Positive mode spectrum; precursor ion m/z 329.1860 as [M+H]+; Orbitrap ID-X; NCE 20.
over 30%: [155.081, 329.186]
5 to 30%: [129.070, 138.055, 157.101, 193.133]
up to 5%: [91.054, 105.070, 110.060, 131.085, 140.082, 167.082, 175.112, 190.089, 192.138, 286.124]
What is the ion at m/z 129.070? C10H9+. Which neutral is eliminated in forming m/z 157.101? C7H12N2O3. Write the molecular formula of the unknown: C19H24N2O3. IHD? 9. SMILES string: Cc1noc(C)c1CC(=O)NCC1(c2ccccc2)CCOCC1.
